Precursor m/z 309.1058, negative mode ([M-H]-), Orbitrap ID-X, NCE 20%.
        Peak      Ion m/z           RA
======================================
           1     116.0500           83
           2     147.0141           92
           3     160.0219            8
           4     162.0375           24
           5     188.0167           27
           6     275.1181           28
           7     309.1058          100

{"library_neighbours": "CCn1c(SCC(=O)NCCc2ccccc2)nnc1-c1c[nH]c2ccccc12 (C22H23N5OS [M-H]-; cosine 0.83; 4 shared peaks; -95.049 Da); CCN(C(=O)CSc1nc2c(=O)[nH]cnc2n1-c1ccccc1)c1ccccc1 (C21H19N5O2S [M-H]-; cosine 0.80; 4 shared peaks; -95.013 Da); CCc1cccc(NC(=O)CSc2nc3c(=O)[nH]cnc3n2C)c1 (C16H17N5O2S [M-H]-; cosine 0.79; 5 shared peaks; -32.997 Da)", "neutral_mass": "310.1140", "candidate_formulas": "C10H22N4O3S2 (-0.8 ppm), C19H19O2P (+2.6 ppm), C18H18N2OS (-2.9 ppm), C10H17ClF2N6O (+3.3 ppm); 26 CHNOPSFCl formulas within 5 ppm", "formula": "C18H18N2OS", "fragments": "188.0167 C10H6NOS-, 162.0375 C9H8NS-, 160.0219 C9H6NS-, 147.0141 C8H5NS-, 116.0500 C8H6N-", "name": "N-(3,5-dimethylphenyl)-2-(1H-indol-3-ylsulfanyl)acetamide", "smiles": "Cc1cc(C)cc(NC(=O)CSc2c[nH]c3ccccc23)c1"}
